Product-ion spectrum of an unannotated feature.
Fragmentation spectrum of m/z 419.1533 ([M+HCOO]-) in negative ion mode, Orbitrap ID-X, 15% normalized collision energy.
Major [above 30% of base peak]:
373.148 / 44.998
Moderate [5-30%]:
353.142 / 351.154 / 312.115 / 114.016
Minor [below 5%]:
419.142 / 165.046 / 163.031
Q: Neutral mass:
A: 374.1554
Q: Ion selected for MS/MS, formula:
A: C20H21F2N4O4-
Q: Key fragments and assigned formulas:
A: 373.148 C19H19F2N4O2-; 353.142 C19H18FN4O2-; 114.016 C5H2F2N-
Q: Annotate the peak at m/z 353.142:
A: C19H18FN4O2-
Q: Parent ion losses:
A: CH2O2 (formic acid from the adduct) to 373.148
Q: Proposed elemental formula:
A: C19H20F2N4O2
Q: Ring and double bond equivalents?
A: 11
Q: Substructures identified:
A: urea, pyridine, piperidine, aryl fluoride
Q: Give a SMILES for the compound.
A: O=c1cccc2n1CC1CC2CN(C(=O)NC(C)c2c(F)cncc2F)C1
